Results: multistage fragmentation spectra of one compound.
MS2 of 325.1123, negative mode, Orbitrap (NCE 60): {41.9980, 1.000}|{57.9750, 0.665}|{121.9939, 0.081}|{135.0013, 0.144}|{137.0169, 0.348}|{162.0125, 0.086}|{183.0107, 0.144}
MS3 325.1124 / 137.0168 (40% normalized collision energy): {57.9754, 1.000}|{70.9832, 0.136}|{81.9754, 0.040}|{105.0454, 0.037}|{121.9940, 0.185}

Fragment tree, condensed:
C17H17N4OS-, minus C11H12N2O gives C6H5N2S-
Question: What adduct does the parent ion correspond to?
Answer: [M-H]-
Question: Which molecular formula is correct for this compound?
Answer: C17H18N4OS
Question: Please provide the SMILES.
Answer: Cc1nc2sccn2c1C(=O)NN=Cc1ccc(C(C)C)cc1
